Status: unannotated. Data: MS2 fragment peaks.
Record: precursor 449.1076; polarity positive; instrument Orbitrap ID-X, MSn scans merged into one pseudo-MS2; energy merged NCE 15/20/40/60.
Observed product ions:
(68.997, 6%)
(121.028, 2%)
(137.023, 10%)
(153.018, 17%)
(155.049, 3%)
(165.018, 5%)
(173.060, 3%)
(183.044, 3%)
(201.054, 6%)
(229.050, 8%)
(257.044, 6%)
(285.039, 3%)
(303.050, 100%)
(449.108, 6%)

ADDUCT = [M+H]+
FORMULA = C21H20O11
SMILES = c1(O)c(-c2ccc(O)c(O)c2)oc2cc(OC3OC(C)C(O)C(O)C3O)cc(O)c2c1=O
NAME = Vincetoxicoside B
